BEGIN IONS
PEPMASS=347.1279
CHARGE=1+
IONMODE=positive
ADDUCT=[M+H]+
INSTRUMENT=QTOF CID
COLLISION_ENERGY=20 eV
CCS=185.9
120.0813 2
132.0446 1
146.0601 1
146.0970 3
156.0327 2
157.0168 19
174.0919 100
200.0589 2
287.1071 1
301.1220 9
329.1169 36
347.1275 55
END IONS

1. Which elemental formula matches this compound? C17H19ClN4O2
2. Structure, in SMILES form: Cc1ccc(N2CCC(NC(=O)c3nn(C)c(C)c3Cl)C2=O)cc1
